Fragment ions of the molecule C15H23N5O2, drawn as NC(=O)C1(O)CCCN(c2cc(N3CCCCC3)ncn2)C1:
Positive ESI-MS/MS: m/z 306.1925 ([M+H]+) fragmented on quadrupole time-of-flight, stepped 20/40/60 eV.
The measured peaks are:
135.092/2,191.130/14,205.109/5,205.146/6,217.145/4,231.125/4,233.141/6,245.177/2,259.156/4,261.172/75,289.168/2,306.194/100
Collision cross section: 173.6
